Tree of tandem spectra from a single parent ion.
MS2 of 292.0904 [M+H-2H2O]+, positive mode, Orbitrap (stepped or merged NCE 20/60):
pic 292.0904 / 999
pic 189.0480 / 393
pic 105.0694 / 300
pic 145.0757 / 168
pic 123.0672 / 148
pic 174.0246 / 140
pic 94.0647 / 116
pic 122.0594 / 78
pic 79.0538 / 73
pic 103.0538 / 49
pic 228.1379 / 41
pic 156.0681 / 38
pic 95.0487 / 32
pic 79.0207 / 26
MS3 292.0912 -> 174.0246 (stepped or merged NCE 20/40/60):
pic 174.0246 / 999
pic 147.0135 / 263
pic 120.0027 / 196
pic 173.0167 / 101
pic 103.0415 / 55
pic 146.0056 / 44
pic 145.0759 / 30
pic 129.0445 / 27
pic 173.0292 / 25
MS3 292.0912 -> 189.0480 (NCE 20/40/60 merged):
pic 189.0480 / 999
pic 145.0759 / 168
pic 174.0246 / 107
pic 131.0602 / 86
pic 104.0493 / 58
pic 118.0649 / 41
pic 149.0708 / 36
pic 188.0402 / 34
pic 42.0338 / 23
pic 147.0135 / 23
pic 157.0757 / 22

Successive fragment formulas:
C17H14N3S+ -(C8H8N)-> C9H6N2S+
C17H14N3S+ -(C7H5N)-> C10H9N2S+
1. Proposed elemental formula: C17H17N3O2S
2. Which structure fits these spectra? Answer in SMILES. Cn1cccc1C(O)CNC(=O)c1csc(-c2ccccc2)n1
